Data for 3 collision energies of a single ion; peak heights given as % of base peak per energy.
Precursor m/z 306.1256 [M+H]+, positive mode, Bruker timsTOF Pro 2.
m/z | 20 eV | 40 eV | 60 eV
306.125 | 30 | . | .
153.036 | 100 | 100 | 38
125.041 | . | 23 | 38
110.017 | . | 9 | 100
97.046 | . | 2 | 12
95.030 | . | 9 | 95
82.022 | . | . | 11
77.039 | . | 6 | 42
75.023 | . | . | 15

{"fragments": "153.036 C8H6FO2+, 125.041 C7H6FO+, 97.046 C6H6F+, 95.030 C6H4F+, 82.022 C5H3F+, 75.023 C6H3+", "formula": "C15H16FN3O3", "smiles": "COc1cccc(C(=O)N2CCC(c3nc(C)no3)C2)c1F"}
